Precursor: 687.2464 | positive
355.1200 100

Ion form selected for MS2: [2M+Na]+. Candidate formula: C16H17FN4O3. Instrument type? Bruker timsTOF Pro 2. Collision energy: 60 eV. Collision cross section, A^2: 252.7.
